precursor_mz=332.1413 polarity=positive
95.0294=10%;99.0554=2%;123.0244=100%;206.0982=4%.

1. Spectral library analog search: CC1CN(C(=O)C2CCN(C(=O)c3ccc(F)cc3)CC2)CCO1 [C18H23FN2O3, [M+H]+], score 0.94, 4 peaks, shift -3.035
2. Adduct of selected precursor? [M+H]+
3. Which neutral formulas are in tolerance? C11H24Cl2FN5O (-0.5 ppm), C17H18FN3O3 (+2.4 ppm), C9H23ClFN7OS (-5.2 ppm), C12H16F3N7O (-8.5 ppm); 56 CHNOPSFCl formulas within 10 ppm
4. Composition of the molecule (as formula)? C17H18FN3O3
5. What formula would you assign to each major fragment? 206.0982 C12H13FNO+; 123.0244 C7H4FO+; 95.0294 C6H4F+
6. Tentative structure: Cc1cc(NC(=O)C2CCN(C(=O)c3ccccc3F)CC2)no1
7. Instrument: Bruker timsTOF Pro 2
8. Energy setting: 40 eV
9. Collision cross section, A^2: 175.1
